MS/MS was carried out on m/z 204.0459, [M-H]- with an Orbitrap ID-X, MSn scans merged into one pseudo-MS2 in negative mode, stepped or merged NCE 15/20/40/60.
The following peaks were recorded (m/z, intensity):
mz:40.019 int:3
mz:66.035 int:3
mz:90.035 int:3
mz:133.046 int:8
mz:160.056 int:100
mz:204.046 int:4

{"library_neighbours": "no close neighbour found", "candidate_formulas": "C6H9ClFN5 (+0.6 ppm), C14H7NO (+2.0 ppm), C11H8FNO2 (-3.6 ppm)", "formula": "C11H8FNO2", "neutral_losses": "CO2 (carbon dioxide) to 160.056", "smiles": "O=C(O)c1c[nH]cc1-c1ccc(F)cc1"}
